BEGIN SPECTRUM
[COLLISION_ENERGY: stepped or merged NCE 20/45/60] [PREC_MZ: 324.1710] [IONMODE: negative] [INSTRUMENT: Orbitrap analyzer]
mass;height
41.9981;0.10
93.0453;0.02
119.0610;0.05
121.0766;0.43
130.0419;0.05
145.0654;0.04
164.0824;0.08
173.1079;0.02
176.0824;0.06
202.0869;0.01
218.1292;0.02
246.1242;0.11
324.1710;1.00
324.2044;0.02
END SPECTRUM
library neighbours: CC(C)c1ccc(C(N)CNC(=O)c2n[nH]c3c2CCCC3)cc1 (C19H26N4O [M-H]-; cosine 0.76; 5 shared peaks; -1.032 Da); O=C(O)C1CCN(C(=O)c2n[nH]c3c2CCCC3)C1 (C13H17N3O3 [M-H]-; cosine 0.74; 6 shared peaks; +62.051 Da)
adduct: [M-H]-
candidate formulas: C14H24ClN7 (+0.3 ppm), C9H21F2N9O2 (-1.1 ppm), C19H23N3O2 (-2.3 ppm); 13 CHNOPSFCl formulas within 5 ppm
formula: C19H23N3O2
neutral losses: C6H6 (benzene) to 246.1242
diagnostic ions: 41.9981 = cyanate
rdbe: 10
smiles: O=C(NCC1(C(O)c2ccccc2)CC1)c1n[nH]c2c1CCCC2
